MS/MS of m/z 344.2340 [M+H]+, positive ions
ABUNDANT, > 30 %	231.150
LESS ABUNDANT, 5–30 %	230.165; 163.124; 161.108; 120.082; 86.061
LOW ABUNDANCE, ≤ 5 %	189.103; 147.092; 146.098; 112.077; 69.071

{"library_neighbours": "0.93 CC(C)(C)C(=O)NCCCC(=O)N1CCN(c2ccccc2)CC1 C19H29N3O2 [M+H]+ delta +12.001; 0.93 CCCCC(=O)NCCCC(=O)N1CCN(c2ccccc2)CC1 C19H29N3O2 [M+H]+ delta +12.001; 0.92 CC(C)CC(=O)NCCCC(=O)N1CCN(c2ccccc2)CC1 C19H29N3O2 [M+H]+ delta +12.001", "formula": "C20H29N3O2", "fragments": "231.150 C14H19N2O+, 230.165 C14H20N3+, 189.103 C11H13N2O+, 163.124 C10H15N2+, 161.108 C10H13N2+, 146.098 C10H12N+, 120.082 C8H10N+, 86.061 C4H8NO+", "smiles": "O=C(NCCCC(=O)N1CCN(c2ccccc2)CC1)C1CCCC1", "instrument": "Bruker timsTOF Pro 2", "collision_energy": "40 eV", "ccs": "185.3"}
